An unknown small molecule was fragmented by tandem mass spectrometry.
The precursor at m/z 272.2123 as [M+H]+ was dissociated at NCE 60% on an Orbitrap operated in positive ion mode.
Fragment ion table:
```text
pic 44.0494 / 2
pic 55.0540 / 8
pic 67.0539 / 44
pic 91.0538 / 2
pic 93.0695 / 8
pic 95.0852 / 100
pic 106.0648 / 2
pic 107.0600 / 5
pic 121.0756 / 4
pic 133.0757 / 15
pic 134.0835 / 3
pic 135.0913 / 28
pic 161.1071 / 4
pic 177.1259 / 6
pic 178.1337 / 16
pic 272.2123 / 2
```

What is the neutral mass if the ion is [M+H]+? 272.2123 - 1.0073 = 271.2050 Da.
There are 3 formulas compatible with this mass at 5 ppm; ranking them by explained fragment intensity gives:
C17H25N3 +0.6 ppm, 100%
C14H26FN3O -3.6 ppm, 66%
C7H23F2N9 +2.1 ppm, 18%
Looks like C17H25N3 is the answer: fragments fit, +0.6 ppm, RDBE 7.
Identify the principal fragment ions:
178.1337 C10H16N3+, loss of C7H10
135.0913 C8H11N2+, loss of C9H15N
133.0757 C8H9N2+, loss of C9H17N
95.0852 C7H11+, loss of C10H15N3
67.0539 C5H7+, loss of C12H19N3
Structural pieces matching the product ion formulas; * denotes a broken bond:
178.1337 *N1CCN(c2ccc(N)cc2)CC1
95.0852 *C1CC2CCC1C2
67.0539 *C1CCC(*)C1
What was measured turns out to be Nc1ccc(N2CCN(C3CC4CCC3C4)CC2)cc1, i.e. C17H25N3.
